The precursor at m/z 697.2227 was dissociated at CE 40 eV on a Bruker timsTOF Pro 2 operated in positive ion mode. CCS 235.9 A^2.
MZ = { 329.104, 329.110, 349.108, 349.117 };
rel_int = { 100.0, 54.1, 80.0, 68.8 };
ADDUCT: [2M+H]+
FORMULA: C18H15F3N2O2
SMILES: O=C(Nc1cccc(N2CCCC2=O)c1)c1ccccc1C(F)(F)F
